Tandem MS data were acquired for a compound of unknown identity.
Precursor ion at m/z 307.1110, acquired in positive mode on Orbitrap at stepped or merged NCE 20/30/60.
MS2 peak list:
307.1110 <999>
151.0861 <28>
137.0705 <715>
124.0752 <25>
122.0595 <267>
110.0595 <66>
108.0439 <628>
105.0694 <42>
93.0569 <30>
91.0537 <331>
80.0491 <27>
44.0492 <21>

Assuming [M+H]+, subtracting the adduct gives 307.1110 - 1.0073 = 306.1037 Da for the neutral.
28 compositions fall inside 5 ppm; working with C15H18N2O3S (-0.3 ppm; RDBE 8).
Sub-formulas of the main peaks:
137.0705 C7H9N2O+, loss of C8H10O2S
122.0595 C7H8NO+, loss of C8H11NO2S
110.0595 C6H8NO+, loss of C9H11NO2S
108.0439 C6H6NO+, loss of C9H13NO2S
91.0537 C7H7+, loss of C8H12N2O3S; benzyl/tropylium
Interpreted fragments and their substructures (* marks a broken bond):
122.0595 *Cc1cccnc1OC
110.0595 *c1cccnc1OC
108.0439 *c1cccnc1OC
91.0537 *Cc1ccccc1
Top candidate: N-[(2-METHOXYPYRIDIN-3-YL)METHYL]-N-METHYL-1-PHENYLMETHANESULFONAMIDE, C15H18N2O3S, SMILES c1(CS(=O)(=O)N(C)Cc2cccnc2OC)ccccc1
